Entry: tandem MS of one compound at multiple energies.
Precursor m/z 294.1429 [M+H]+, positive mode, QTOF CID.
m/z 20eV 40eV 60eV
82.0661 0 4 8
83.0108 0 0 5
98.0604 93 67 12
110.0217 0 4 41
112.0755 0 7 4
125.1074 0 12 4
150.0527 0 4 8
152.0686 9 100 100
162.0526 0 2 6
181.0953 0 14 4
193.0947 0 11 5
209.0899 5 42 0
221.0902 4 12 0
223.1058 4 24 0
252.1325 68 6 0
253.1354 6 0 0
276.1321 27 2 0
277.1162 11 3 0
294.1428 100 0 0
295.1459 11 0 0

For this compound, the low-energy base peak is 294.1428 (C12H19F3N3O2+) and the high-energy base peak is 152.0686 (C6H9F3N+).
Q: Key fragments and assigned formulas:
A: 277.1162 C12H16F3N2O2+; 276.1321 C12H17F3N3O+; 252.1325 C10H17F3N3O+; 223.1058 C9H14F3N2O+; 221.0902 C9H12F3N2O+; 209.0899 C8H12F3N2O+; 193.0947 C8H12F3N2+; 181.0953 C7H12F3N2+
Q: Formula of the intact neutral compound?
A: C12H18F3N3O2
Q: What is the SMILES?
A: O=C1CCN(C2CCCN(CC(F)(F)F)C2=O)CCN1
Q: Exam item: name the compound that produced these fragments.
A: 1-[2-oxo-1-(2,2,2-trifluoroethyl)piperidin-3-yl]-1,4-diazepan-5-one
